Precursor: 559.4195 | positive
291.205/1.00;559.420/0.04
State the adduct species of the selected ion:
[2M+Na]+
Formula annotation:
C15H28N2O2
Which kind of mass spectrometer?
Bruker timsTOF Pro 2
Collision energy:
20/40/60 eV combined
Collision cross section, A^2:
250.6
